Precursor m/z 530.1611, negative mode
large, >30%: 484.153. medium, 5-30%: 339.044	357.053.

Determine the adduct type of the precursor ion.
[M+HCOO]-
What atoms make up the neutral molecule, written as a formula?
C24H25ClFN5O3
Which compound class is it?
Organoheterocyclic compounds > Diazanaphthalenes > Benzodiazines
Exam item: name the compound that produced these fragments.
Canertinib
Deduced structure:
C=CC(=O)Nc1cc2c(Nc3ccc(F)c(Cl)c3)ncnc2cc1OCCCN1CCOCC1
Instrument:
Orbitrap ID-X
Energy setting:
NCE 30
